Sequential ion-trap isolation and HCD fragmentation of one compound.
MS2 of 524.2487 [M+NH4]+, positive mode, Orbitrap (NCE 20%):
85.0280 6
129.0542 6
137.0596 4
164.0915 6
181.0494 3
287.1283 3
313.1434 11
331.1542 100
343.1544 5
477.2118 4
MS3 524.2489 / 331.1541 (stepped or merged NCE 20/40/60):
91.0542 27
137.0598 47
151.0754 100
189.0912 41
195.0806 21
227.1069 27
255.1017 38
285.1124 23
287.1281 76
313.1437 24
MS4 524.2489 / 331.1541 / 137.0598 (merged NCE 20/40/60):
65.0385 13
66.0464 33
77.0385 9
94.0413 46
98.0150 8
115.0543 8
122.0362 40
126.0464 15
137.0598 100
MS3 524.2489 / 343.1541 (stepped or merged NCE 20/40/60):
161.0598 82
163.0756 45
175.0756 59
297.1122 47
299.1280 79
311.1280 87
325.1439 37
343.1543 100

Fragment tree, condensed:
C26H38NO10+, minus C7H15NO5 gives C19H23O5+, minus C11H14O3 gives C8H9O2+
C26H38NO10+, minus C6H15NO5 gives C20H23O5+
1. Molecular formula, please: C26H34O10
2. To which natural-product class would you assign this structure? Shikimates and Phenylpropanoids / Lignans
3. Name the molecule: Icariside E4
4. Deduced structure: COc1cc(C2Oc3c(OC)cc(CCCO)cc3C2CO)ccc1OC1OC(C)C(O)C(O)C1O
